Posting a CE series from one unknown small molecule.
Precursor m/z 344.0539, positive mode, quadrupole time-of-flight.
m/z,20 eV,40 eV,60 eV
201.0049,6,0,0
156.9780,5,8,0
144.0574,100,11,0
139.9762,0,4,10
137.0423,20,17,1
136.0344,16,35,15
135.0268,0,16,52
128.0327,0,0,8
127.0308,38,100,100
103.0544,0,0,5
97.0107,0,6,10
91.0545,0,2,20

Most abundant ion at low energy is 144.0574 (C5H7FN3O+); at high energy it is 127.0308 (C5H4FN2O+).
Question: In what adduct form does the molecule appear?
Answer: [M+H]+
Question: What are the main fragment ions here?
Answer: 144.0574 C5H7FN3O+, 137.0423 C8H9S+, 135.0268 C8H7S+, 127.0308 C5H4FN2O+
Question: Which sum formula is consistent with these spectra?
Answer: C13H14FN3O3S2
Question: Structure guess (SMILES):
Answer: Cc1[nH]nc(C(=O)NC2CC(C)S(=O)(=O)c3sccc32)c1F
